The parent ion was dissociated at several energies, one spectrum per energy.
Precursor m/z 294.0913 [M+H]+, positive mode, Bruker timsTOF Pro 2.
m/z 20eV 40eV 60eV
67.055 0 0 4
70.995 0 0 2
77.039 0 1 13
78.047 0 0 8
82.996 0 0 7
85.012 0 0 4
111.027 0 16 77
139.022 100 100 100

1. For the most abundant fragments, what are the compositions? 139.022 C7H7OS+, 111.027 C6H7S+
2. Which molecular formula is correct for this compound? C13H15N3O3S
3. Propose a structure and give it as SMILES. n1conc1C1COCCN1C(=O)c1csc(C)c1C
